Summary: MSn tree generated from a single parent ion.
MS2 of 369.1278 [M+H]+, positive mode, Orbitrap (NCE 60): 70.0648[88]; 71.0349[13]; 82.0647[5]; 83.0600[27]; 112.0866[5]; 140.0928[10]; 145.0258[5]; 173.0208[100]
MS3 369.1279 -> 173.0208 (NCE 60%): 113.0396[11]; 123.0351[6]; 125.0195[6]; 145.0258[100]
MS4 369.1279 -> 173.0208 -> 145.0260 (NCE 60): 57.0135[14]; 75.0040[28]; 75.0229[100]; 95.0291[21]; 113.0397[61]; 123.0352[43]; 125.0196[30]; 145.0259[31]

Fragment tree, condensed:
C15H16F3N6O2+ -(C7H12N6O)-> C8H4F3O+ -(CO)-> C7H4F3+
{"formula": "C15H15F3N6O2", "smiles": "O=C(NCC(=O)N1CCCC1c1nn[nH]n1)c1ccc(C(F)(F)F)cc1"}
